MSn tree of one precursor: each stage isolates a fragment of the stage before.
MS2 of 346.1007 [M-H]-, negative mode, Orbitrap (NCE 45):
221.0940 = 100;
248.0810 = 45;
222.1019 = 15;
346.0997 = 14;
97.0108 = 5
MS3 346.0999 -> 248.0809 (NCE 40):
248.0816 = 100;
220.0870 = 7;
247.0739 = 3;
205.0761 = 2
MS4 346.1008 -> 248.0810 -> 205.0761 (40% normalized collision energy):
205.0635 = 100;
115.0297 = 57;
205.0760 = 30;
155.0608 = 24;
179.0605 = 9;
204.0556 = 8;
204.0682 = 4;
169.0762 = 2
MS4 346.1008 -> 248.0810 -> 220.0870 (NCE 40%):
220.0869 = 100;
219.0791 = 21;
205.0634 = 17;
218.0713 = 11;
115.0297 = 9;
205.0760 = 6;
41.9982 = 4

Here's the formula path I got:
C20H16N3OS- -(C5H6S)-> C15H10N3O- -(CHNO)-> C14H9N2-
C20H16N3OS- -(C5H6S)-> C15H10N3O- -(CO)-> C14H10N3-
formula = C20H17N3OS
smiles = Cc1ccc2nc(-c3ccc(NC(=O)Cc4cccs4)cc3)[nH]c2c1
